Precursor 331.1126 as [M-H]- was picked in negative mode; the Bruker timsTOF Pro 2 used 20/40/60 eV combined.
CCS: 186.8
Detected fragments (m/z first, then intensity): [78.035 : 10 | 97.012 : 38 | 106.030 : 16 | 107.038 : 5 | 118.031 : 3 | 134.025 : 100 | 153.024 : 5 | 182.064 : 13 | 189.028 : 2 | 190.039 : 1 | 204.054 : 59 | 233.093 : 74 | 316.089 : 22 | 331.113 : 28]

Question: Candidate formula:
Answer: C17H20N2O3S
Question: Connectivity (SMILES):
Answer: CCN(CC(=O)Nc1ccc(OC)cc1)C(=O)c1ccc(C)s1
